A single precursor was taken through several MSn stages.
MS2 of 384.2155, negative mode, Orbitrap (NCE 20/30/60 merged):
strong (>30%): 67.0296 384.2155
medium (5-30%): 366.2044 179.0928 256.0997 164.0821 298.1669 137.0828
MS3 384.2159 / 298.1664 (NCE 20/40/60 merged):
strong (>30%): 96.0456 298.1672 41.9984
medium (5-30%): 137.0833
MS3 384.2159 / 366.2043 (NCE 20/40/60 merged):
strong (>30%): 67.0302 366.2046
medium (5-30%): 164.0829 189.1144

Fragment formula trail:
C19H26N7O2-, minus C3H6N2O gives C16H20N5O-
C19H26N7O2-, minus H2O gives C19H24N7O-
Question: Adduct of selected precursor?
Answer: [M-H]-
Question: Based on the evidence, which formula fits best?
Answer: C19H27N7O2
Question: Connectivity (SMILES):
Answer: C1(C(=O)NCC2CC(O)CN2c2cc(N(C)C)ncn2)CC(n2ccnc2)C1
